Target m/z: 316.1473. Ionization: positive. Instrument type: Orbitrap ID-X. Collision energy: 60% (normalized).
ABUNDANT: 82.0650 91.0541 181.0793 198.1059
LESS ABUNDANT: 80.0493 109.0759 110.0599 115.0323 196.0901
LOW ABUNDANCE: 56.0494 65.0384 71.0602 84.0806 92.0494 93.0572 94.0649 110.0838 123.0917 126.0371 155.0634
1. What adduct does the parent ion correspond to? [M+H]+
2. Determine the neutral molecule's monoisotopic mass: 315.1405
3. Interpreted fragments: 198.1059 C9H16N3S+, 196.0901 C9H14N3S+, 181.0793 C9H13N2S+, 115.0323 C4H7N2S+, 110.0599 C6H8NO+, 91.0541 C7H7+, 82.0650 C5H8N+, 80.0493 C5H6N+
4. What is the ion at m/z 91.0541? C7H7+
5. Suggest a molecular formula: C17H21N3OS
6. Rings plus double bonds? 9
7. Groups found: amide; benzene ring; piperidine
8. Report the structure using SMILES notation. CCc1nnc(C2CCN(C(=O)Cc3ccccc3)CC2)s1
